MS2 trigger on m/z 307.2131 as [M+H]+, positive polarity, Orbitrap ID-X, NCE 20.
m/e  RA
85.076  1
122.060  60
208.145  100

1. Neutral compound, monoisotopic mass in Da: 306.2056
2. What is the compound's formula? C16H26N4O2
3. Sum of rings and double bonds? 6
4. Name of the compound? N-TERT-BUTYL-4-[(6-METHOXYPYRIDIN-3-YL)METHYL]PIPERAZINE-1-CARBOXAMIDE
5. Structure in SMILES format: COc1ccc(CN2CCN(C(=O)NC(C)(C)C)CC2)cn1
